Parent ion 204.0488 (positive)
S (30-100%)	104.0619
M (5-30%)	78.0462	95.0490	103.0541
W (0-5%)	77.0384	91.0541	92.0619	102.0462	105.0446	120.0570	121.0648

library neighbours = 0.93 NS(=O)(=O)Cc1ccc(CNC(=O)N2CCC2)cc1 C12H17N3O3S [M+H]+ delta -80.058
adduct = [M+H]+
neutral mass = 203.0416
candidate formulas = C8H10FNO2S (-0.5 ppm), C6H4F3N5 (-1.8 ppm), C5H8F3NO4 (+4.8 ppm)
formula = C8H10FNO2S
fragments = 104.0619 C8H8+, 103.0541 C8H7+, 78.0462 C6H6+
class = Benzenoids > Benzene and substituted derivatives > Phenethylamines
smiles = NCCc1ccc(S(=O)(=O)F)cc1
instrument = Orbitrap ID-X
collision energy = 60% (normalized)
